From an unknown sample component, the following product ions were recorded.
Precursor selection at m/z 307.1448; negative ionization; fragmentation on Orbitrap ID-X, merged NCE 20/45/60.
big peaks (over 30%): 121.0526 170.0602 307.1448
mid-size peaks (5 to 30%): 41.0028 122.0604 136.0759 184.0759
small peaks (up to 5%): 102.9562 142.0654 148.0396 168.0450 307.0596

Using [M-H]-, the arithmetic 307.1448 + 1.0073 gives 308.1521 Da for M.
Within 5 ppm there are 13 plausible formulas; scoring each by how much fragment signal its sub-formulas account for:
C9H18F2N8O2 0.0 ppm, 95%
C19H20N2O2 -1.3 ppm, 97%
C10H22FN6O2P -1.7 ppm, 92%
C11H22ClFN6O -2.2 ppm, 72%
C12H17FN8O +3.7 ppm, 95%
Consensus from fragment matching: C19H20N2O2 (-1.3 ppm error, RDBE 11).
Here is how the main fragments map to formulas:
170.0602 C11H8NO-, loss of C8H11NO
148.0396 C8H6NO2-, loss of C11H13N
142.0654 C10H8N-, loss of C9H11NO2
136.0759 C8H10NO-, loss of C11H9NO
122.0604 C7H8NO-, loss of C12H11NO
121.0526 C7H7NO-, loss of C12H12NO
41.0028 C2HO-, loss of C17H18N2O
Structural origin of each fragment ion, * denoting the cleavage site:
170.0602 *C(=O)CCc1cccc2[nH]ccc12
142.0654 *CCc1cccc2[nH]ccc12
136.0759 *Nc1cc(C)ccc1OC
The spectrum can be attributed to 3-(1H-INDOL-4-YL)-N-(2-METHOXY-5-METHYLPHENYL)PROPANAMIDE, C19H20N2O2, COc1ccc(C)cc1NC(=O)CCc1cccc2[nH]ccc12.
